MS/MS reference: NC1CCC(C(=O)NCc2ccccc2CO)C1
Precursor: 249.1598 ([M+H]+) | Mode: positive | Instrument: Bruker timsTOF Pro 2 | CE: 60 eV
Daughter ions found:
144.081[70] "C10H10N+",120.082[55] "C8H10N+",118.066[115] "C8H8N+",117.057[156] "C8H7N+",112.076[38] "C6H10NO+",103.053[58] "C8H7+",93.070[329] "C7H9+",91.054[948] "C7H7+",84.081[55] "C5H10N+",77.039[1000] "C6H5+",67.054[215] "C5H7+",65.039[73] "C5H5+"
